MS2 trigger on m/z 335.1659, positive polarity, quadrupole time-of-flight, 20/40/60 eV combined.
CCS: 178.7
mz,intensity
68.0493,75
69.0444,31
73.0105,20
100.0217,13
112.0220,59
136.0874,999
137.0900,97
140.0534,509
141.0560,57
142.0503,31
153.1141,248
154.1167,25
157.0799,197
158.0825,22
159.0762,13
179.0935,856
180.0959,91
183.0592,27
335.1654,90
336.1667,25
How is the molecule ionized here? [M+H]+
From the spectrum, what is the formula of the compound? C15H22N6OS
Propose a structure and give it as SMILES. CCC(NC(=O)NC1CCCn2nc(C)nc21)c1nc(C)cs1
